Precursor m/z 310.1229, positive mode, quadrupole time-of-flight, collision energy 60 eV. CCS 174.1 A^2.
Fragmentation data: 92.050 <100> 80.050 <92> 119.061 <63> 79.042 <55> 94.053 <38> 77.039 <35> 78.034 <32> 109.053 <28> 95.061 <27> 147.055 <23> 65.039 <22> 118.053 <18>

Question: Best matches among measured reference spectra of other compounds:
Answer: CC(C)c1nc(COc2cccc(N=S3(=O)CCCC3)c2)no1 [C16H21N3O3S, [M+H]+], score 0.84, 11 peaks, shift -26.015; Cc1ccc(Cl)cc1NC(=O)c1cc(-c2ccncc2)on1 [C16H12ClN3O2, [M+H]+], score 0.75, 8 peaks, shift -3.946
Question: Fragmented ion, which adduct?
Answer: [M+H]+
Question: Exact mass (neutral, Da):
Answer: 309.1147
Question: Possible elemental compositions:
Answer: C8H18F3N3O6 (+2.8 ppm), C14H19N3O3S (+2.9 ppm), C13H24ClNO3S (-3.0 ppm), C8H19ClF3N5O2 (-7.5 ppm), C15H20NO4P (+8.5 ppm); 37 CHNOPSFCl formulas within 10 ppm
Question: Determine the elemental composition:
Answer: C14H19N3O3S
Question: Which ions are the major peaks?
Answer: 147.055 C8H7N2O+, 109.053 C6H7NO+, 95.061 C5H7N2+, 94.053 C5H6N2+, 77.039 C6H5+, 65.039 C5H5+
Question: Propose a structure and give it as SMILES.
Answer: CC(C)c1nc(COc2cccc(N=S(C)(C)=O)c2)no1
